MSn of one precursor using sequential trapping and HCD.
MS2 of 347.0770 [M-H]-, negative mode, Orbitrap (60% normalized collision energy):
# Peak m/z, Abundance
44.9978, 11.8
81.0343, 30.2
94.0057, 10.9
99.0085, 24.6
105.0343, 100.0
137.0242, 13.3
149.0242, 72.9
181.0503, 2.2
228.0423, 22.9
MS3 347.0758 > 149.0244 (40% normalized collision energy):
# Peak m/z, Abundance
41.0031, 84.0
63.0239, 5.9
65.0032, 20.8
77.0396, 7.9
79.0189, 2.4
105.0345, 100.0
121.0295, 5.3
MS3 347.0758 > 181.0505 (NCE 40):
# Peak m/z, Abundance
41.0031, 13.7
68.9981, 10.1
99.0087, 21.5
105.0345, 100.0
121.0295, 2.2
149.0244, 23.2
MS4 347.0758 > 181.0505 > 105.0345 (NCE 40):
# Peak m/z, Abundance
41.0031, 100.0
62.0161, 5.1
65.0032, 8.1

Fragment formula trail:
C17H15O8- -(C9H10O5)-> C8H5O3-
C17H15O8- -(C8H6O4)-> C9H9O4- -(C2H4O3)-> C7H5O-
Formula: C17H16O8
Smiles: COC(=O)c1c(O)cc(C)cc1Oc1c(OC)cc(O)cc1C(=O)O
